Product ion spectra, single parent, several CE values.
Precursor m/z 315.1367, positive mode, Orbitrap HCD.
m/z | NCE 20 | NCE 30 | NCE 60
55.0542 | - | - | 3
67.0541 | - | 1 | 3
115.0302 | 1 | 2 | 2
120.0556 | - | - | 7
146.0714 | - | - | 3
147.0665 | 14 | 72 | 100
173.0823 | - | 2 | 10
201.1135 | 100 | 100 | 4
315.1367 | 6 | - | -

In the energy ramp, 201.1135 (C11H13N4+) starts as the base peak and 147.0665 (C7H7N4+) ends as it.
{"adduct": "[M+H]+", "fragments": "201.1135 C11H13N4+; 147.0665 C7H7N4+", "formula": "C15H15FN6O", "smiles": "Fc1cnc(OC2CCN(c3nccn4nccc34)CC2)nc1"}
